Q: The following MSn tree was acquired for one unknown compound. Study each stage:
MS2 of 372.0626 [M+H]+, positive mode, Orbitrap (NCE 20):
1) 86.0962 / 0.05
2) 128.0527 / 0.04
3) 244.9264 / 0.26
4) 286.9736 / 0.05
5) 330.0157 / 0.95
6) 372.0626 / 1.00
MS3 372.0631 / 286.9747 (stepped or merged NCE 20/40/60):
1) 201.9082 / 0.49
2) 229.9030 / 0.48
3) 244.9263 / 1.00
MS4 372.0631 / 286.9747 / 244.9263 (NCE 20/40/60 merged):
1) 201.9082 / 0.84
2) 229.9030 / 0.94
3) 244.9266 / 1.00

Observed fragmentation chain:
C16H23BrNO2S+, minus C5H11N gives C11H12BrO2S+, minus C3H6 gives C8H6BrO2S+
1. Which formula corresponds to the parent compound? C16H22BrNO2S
2. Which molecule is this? (3-bromo-5-methoxy-4-propan-2-yloxyphenyl)-piperidin-1-ylmethanethione
3. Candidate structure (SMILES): COc1cc(C(=S)N2CCCCC2)cc(Br)c1OC(C)C
